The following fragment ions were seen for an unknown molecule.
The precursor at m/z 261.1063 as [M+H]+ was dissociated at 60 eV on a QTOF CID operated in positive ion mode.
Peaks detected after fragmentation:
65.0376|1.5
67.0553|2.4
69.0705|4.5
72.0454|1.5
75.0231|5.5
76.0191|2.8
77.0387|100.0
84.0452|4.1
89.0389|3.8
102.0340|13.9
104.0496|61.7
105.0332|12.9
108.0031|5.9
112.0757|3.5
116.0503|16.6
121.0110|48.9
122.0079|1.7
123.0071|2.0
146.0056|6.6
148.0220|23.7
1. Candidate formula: C14H16N2OS
2. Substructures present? amide; nitrile; thioether; benzene ring
3. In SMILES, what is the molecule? N#Cc1ccccc1SCC(=O)NCC1CCC1
